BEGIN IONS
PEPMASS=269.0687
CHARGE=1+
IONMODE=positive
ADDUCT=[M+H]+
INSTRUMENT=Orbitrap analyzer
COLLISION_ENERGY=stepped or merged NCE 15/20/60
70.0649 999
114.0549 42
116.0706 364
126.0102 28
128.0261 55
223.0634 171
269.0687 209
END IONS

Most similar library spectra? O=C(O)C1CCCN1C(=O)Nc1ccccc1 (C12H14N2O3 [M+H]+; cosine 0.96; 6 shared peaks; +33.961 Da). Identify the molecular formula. C12H13ClN2O3. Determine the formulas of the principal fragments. 223.0634 C11H12ClN2O+, 116.0706 C5H10NO2+, 70.0649 C4H8N+. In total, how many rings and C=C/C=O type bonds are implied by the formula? 7. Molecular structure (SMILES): O=C(O)C1CCCN1C(=O)Nc1cccc(Cl)c1.
